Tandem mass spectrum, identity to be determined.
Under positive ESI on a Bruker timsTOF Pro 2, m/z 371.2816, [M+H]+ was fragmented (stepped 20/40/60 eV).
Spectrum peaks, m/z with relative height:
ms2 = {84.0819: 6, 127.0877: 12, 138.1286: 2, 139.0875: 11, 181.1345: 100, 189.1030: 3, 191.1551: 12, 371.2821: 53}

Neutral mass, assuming [M+H]+: 371.2816 - 1.0073 = 370.2743 Da.
Accurate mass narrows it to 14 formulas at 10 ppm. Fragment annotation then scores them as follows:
C19H35FN4O2 -0.2 ppm, 94%
C20H39N2O2P -1.6 ppm, 94%
C22H34N4O +2.9 ppm, 96%
C19H38N4OS -6.2 ppm, 94%
Top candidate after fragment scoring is C22H34N4O at +2.9 ppm with RDBE 8.
Main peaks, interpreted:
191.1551 C12H19N2+, loss of C10H16N2O
189.1030 C11H13N2O+, loss of C11H22N2
181.1345 C10H17N2O+, loss of C12H18N2
139.0875 C7H11N2O+, loss of C15H24N2
127.0877 C6H11N2O+, loss of C16H24N2
84.0819 C5H10N+, loss of C17H25N3O; tetrahydropyridinium (piperidine type)
Identified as N-[1-(cyclopropylmethyl)piperidin-4-yl]-4-[methyl(phenyl)amino]piperidine-1-carboxamide (C22H34N4O); SMILES: CN(c1ccccc1)C1CCN(C(=O)NC2CCN(CC3CC3)CC2)CC1
